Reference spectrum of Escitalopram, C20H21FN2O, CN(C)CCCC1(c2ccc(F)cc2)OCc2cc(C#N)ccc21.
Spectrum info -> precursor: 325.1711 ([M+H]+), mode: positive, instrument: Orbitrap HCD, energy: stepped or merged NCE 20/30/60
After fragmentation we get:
58.065:8 83.029:3 109.045:76 116.049:11 140.049:3 156.081:3 166.065:6 215.085:2 221.063:4 227.073:6 234.071:10 242.096:2 246.071:5 247.079:8 262.102:33 280.113:4 307.160:3 325.171:100
